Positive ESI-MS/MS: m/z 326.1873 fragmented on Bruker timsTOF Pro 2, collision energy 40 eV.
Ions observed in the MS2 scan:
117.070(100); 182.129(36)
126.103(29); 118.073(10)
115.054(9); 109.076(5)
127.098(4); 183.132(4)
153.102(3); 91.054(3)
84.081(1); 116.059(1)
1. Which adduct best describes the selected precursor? [M+H]+
2. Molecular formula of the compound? C19H23N3O2
3. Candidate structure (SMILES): N1(C(=O)C2CCc3ccccc32)CCCC(c2noc(CC)n2)C1
